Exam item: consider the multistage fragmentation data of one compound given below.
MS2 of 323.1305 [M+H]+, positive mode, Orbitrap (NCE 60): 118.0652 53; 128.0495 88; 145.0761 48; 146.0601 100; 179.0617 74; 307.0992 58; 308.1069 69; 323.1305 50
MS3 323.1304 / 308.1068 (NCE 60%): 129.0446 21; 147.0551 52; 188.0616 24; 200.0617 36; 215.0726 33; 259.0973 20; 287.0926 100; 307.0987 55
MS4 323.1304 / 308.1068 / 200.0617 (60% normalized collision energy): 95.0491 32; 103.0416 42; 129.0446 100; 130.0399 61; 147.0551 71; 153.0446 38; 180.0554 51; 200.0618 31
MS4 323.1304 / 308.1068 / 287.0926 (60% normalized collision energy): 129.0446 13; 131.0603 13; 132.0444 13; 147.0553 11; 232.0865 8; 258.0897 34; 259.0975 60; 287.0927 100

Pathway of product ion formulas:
C18H16FN4O+, minus CH3 gives C17H13FN4O+, minus C6H6NO gives C11H7FN3+
C18H16FN4O+, minus CH3 gives C17H13FN4O+, minus FH2 gives C17H11N4O+
{"formula": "C18H15FN4O", "smiles": "Oc1ccc(Nc2nc(N3CCc4ccccc43)ncc2F)cc1"}
